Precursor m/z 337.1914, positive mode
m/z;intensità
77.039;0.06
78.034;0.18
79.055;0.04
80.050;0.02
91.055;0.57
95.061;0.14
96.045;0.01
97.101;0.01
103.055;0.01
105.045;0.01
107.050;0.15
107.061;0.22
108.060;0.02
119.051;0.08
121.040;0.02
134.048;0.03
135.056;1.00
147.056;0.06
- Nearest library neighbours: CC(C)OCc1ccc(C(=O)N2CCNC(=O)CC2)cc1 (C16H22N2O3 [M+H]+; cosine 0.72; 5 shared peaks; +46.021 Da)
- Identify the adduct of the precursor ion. [M+H]+
- Possible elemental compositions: C21H24N2O2 (+1.0 ppm), C8H23F3N8O3 (-1.2 ppm), C11H22F2N8O2 (+2.2 ppm), C11H25FN8OS (-4.4 ppm), C14H29N2O5P (+8.1 ppm); 32 CHNOPSFCl formulas within 10 ppm
- What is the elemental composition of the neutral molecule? C21H24N2O2
- Substructures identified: amide; benzene ring; pyridine
- Proposed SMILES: O=C(C1Cc2ccccc2O1)N(CC1CCCCC1)c1ccccn1
- MS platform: Bruker timsTOF Pro 2
- CE: 60 eV
- CCS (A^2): 186.5
